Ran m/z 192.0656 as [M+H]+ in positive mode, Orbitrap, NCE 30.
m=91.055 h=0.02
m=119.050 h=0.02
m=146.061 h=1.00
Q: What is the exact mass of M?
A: 191.0582
Q: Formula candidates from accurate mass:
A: C10H9NO3 (+0.4 ppm), C8H11F2NS (+1.6 ppm), C5H10ClN5O (+4.9 ppm)
Q: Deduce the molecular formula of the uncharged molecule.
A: C10H9NO3
Q: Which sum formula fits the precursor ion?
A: C10H10NO3+
Q: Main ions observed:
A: 146.061 C9H8NO+
Q: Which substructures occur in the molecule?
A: carboxylic acid; lactam; benzene ring
Q: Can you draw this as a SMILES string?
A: O=C(O)CN1Cc2ccccc2C1=O
